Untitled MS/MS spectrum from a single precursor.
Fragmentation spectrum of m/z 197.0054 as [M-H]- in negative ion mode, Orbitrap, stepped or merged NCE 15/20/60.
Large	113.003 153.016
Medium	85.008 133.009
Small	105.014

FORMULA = C9H4F2O3
SMILES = O=C(O)c1coc2cc(F)cc(F)c12
